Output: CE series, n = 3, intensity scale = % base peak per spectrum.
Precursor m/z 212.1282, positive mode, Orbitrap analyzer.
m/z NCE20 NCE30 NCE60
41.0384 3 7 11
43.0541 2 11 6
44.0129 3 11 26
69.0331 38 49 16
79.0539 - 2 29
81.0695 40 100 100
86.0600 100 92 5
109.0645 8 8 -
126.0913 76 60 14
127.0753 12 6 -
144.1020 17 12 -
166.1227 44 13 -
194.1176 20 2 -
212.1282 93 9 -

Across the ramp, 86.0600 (C4H8NO+) is the base peak at the low end and 81.0695 (C6H9+) at the high end.
What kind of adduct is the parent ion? [M+H]+
Which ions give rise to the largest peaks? 194.1176 C11H16NO2+, 166.1227 C10H16NO+, 144.1020 C7H14NO2+, 127.0753 C7H11O2+, 126.0913 C7H12NO+, 86.0600 C4H8NO+, 81.0695 C6H9+, 79.0539 C6H7+
Suggest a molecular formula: C11H17NO3
Annotated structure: C(=O)(O)C1CCC(NC(=O)C2CC2)CC1
